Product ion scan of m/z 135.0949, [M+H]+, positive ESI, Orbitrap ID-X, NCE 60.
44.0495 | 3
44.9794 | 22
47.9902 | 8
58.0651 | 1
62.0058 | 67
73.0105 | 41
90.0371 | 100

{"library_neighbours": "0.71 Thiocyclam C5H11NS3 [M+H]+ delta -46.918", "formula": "C5H14N2S", "fragments": "90.0371 C3H8NS+, 73.0105 C3H5S+, 44.9794 CHS+", "class": "Amines", "smiles": "NCCCNCCS"}
